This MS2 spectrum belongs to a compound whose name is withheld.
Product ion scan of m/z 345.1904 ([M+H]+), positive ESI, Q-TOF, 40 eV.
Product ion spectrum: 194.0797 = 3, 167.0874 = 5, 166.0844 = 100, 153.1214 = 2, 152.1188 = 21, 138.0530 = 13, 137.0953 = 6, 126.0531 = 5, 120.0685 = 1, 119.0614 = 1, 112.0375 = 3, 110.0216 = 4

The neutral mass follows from [M+H]+ as 345.1904 - 1.0073 = 344.1831 Da.
Accurate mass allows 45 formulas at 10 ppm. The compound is C16H23F3N4O (+2.1 ppm, 6 rings plus double bonds).
Consistent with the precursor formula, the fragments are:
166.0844 C7H11F3N+, loss of C9H13N3O
138.0530 C5H7F3N+, loss of C11H17N3O
126.0531 C4H7F3N+, loss of C12H17N3O
112.0375 C3H5F3N+, loss of C13H19N3O
110.0216 C3H3F3N+, loss of C13H21N3O
Fragments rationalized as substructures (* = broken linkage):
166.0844 *C1CCCN(CC(F)(F)F)C1
Note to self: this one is CN(C)c1ncccc1N(C)C(=O)C1CCCN(CC(F)(F)F)C1, C16H23F3N4O.
